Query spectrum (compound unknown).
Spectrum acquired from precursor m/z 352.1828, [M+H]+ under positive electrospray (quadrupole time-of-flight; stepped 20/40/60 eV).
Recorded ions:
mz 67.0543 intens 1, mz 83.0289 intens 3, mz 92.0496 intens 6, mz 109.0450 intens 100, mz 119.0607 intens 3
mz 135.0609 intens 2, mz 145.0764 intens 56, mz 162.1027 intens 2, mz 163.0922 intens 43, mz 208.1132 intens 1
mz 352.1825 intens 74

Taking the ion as [M+H]+, the neutral mass is 352.1828 - 1.0073 = 351.1755 Da.
Even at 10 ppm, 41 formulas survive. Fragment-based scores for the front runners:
C18H23F2N3O2 -0.9 ppm, 100%
C19H27FNO2P -2.3 ppm, 100%
C21H22FN3O +2.4 ppm, 100%
C20H27ClFNO -2.8 ppm, 100%
C14H19F2N9 +6.8 ppm, 100%
Both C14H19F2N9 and C21H22FN3O rationalize the MS/MS pattern to the same extent, and the correct formula is C21H22FN3O (+2.4 ppm, RDBE 12).
Going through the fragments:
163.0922 C11H12F+, loss of C10H11N3O
145.0764 C9H9N2+, loss of C12H14FNO
109.0450 C7H6F+, loss of C14H17N3O; fluorobenzyl
92.0496 C6H6N+, loss of C15H17FN2O
Substructures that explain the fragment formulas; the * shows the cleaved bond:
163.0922 *C1(c2ccccc2F)CCCC1
145.0764 *C(C)c1nc2ccccc2[nH]1
So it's O=C(NC(C)c1nc2ccccc2[nH]1)C1(c2ccccc2F)CCCC1, which fits C21H22FN3O.
Isomers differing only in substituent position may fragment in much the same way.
